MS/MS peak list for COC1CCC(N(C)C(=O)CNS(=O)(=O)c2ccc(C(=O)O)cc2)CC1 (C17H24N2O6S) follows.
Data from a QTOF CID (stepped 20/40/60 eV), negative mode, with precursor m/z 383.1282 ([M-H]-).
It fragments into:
* 77.039=51 C6H5-
* 92.049=21 C6H6N-
* 106.066=58 C7H8N-
* 132.046=34
* 137.024=28
* 141.002=480 C6H5O2S-
* 156.012=167 C6H6NO2S-
* 227.050=944
* 307.113=164 C15H19N2O3S-
* 339.138=78 C16H23N2O4S-
* 383.127=999 C17H23N2O6S-
CCS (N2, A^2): 193.3
